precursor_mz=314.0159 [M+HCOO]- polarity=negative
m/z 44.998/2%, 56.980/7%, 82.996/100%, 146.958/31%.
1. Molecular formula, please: C11H11NO3S2
2. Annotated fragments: 146.958 C4H3O2S2-, 82.996 C4H3S-
3. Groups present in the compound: phenol; aniline nitrogen; sulfonamide; benzene ring; thiophene
4. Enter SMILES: c1(S(=O)(=O)N(C)c2ccc(O)cc2)cccs1
5. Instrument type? Orbitrap ID-X, MSn scans merged into one pseudo-MS2
6. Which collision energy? stepped or merged NCE 15/20/40/60
